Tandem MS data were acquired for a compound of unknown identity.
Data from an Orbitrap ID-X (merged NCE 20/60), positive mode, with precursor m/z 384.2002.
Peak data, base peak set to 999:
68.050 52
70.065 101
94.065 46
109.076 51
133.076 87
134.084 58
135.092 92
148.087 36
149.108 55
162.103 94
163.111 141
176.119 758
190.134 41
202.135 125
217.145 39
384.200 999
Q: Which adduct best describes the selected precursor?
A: [M+H]+
Q: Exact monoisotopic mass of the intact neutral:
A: 383.1933
Q: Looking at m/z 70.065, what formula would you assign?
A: C4H8N+
Q: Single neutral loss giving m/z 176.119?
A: C8H11F3N2O
Q: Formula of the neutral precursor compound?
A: C18H24F3N5O
Q: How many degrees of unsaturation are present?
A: 8
Q: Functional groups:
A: lactam, tertiary amine, aniline nitrogen, piperazine, pyrimidine, trifluoromethyl
Q: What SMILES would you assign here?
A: Cc1cc(N2CCN(C3CCN(CC(F)(F)F)C3=O)CC2)nc(C2CC2)n1
